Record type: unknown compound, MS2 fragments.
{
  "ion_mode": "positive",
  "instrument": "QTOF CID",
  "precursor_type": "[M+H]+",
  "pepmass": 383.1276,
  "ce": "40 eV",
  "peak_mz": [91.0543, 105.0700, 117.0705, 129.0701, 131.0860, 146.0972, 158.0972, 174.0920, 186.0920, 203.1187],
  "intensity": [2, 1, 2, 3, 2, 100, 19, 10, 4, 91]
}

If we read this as [M+H]+, the neutral should be 383.1276 - 1.0073 = 382.1203 Da.
Accurate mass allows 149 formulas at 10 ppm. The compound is C20H19ClN4O2 (+1.8 ppm, 13 rings plus double bonds).
Interpretation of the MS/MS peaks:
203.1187 C12H15N2O+, loss of C8H5ClN2O
186.0920 C12H12NO+, loss of C8H8ClN3O
174.0920 C11H12NO+, loss of C9H8ClN3O
158.0972 C11H12N+, loss of C9H8ClN3O2
146.0972 C10H12N+, loss of C10H8ClN3O2
129.0701 C10H9+, loss of C10H11ClN4O2
The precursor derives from 1-{[3-(4-chlorophenyl)-1,2,4-oxadiazol-5-yl]methyl}-3-phenylpyrrolidine-3-carboxamide (C20H19ClN4O2), SMILES NC(=O)C1(c2ccccc2)CCN(Cc2nc(-c3ccc(Cl)cc3)no2)C1.
